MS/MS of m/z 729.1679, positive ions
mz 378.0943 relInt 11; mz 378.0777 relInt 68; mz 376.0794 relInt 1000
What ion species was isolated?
[2M+Na]+
Monoisotopic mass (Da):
353.0897
Based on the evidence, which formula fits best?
C17H17F2NO3S
Index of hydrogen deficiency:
9
MS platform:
Bruker timsTOF Pro 2
Energy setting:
40 eV
CCS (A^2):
254.8
